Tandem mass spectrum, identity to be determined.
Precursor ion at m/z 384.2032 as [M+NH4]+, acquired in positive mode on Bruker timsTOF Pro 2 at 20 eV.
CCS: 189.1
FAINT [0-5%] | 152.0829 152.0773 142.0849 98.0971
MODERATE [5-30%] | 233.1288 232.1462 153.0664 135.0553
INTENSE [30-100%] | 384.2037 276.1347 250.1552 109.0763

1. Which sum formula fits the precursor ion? C20H26N5O3+
2. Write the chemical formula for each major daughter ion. 276.1347 C14H18N3O3+; 250.1552 C13H20N3O2+; 233.1288 C13H17N2O2+; 232.1462 C13H18N3O+; 109.0763 C6H9N2+
3. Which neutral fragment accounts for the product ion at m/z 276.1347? C6H8N2
4. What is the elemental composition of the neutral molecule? C20H22N4O3
5. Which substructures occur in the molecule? amide; lactam; benzene ring; pyridine
6. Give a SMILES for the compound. CC(=O)Nc1ccc(CNC(=O)C2CC(=O)N(C)C2c2cccnc2)cc1
